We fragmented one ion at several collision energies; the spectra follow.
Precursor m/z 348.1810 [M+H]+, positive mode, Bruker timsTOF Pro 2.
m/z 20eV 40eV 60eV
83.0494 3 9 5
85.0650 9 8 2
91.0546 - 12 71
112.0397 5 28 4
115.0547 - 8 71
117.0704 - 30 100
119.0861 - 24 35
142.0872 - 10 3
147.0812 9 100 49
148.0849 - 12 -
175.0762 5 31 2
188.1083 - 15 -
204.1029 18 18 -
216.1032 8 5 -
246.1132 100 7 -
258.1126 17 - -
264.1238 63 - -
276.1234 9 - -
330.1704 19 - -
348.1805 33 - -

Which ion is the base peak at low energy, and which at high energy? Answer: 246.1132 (C14H16NO3+) and 117.0704 (C9H9+), respectively.
Elemental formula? C19H25NO5. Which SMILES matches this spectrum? O=C(O)CCN(C(=O)COc1ccc2c(c1)CCC2)C1CCOCC1.
